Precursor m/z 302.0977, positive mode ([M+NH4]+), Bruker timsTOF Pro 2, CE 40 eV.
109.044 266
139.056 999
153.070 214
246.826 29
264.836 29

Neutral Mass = 284.0631
Candidate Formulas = C12H13FN2O3S (+2.8 ppm), C17H10F2O2 (-3.6 ppm), C12H8N6O3 (-6.7 ppm), C7H16N4O4S2 (+9.1 ppm); 47 CHNOPSFCl formulas within 10 ppm
Formula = C12H13FN2O3S
Diagnostic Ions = 109.044 = fluorobenzyl
Smiles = COc1ccc(S(=O)(=O)NC2(C#N)CC2)c(C)c1F
